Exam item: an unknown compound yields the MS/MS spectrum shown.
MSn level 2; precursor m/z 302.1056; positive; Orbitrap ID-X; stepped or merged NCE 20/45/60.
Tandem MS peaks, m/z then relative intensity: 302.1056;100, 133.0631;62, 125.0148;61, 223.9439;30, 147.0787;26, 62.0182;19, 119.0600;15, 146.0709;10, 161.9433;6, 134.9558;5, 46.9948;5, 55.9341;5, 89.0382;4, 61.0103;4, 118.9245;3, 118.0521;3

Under [M+H]+, neutral M equals 302.1056 - 1.0073 = 301.0983 Da.
Accurate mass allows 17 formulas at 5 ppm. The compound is C16H16ClN3O (+0.4 ppm, 10 rings plus double bonds).
Fragment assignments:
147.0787 C8H9N3+, loss of C8H8ClO
146.0709 C8H8N3+, loss of C8H9ClO
133.0631 C7H7N3+, loss of C9H10ClO
125.0148 C7H6Cl+, loss of C9H11N3O; chlorobenzyl
119.0600 C7H7N2+, loss of C9H10ClNO
118.0521 C7H6N2+, loss of C9H11ClNO
89.0382 C7H5+, loss of C9H12ClN3O
Substructure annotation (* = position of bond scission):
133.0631 *Nc1nc2ccccc2n1*
125.0148 *Cc1cccc(Cl)c1
119.0600 *c1nc2ccccc2n1*
118.0521 *c1nc2ccccc2n1*
Our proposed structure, OCCNc1nc2ccccc2n1Cc1cccc(Cl)c1, matches the formula C16H16ClN3O.
